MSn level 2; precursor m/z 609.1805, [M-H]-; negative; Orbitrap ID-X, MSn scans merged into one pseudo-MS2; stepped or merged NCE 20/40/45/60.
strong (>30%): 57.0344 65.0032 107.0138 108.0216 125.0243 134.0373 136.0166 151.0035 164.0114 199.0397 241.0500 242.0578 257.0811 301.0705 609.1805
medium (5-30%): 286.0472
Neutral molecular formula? C28H34O15. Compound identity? Neohesperidin. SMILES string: COc1ccc(C2CC(=O)c3c(O)cc(OC4OC(CO)C(O)C(O)C4OC4OC(C)C(O)C(O)C4O)cc3O2)cc1O.
